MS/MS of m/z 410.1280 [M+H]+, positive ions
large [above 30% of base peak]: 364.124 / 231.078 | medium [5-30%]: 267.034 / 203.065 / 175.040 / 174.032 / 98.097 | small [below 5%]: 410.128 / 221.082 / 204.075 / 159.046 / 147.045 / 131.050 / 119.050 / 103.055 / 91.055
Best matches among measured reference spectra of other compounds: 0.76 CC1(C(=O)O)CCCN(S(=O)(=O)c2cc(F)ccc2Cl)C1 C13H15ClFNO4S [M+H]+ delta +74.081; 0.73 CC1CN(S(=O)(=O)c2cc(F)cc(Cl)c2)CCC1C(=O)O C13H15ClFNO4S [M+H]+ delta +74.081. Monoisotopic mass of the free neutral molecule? 409.1195. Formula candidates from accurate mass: C11H23Cl2F2N7O3 (-0.1 ppm), C12H27Cl2FN5O3P (-1.3 ppm), C19H23NO7S (+2.9 ppm), C14H19ClF3N7O2 (-8.2 ppm), C15H16F5N5O3 (+8.3 ppm); 178 CHNOPSFCl formulas within 10 ppm. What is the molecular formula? C19H23NO7S. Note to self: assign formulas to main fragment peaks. 364.124 C18H22NO5S+, 175.040 C10H7O3+, 98.097 C6H12N+. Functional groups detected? carboxylic acid; ester; sulfonamide; benzene ring; furan. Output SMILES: CCOC(=O)c1oc2ccc(S(=O)(=O)N3CCCCCC3C(=O)O)cc2c1C. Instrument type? Bruker timsTOF Pro 2. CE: 20/40/60 eV combined. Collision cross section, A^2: 197.3.
